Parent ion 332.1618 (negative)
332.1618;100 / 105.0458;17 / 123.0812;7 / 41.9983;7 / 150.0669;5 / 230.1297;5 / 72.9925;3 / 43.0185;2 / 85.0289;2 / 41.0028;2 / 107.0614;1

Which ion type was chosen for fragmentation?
[M-H]-
Give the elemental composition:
C17H23N3O4
Which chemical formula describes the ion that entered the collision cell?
C17H22N3O4-
What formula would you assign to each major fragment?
230.1297 C13H16N3O-, 150.0669 C7H8N3O-, 123.0812 C8H11O-, 105.0458 C6H5N2-, 41.9983 CNO-
2D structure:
O=C(O)C1CCC(C2CCN(C(=O)c3cnc4n3CCC4)CC2)O1
Instrument:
Orbitrap ID-X, MSn scans merged into one pseudo-MS2
CE:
stepped or merged NCE 20/40/45/60
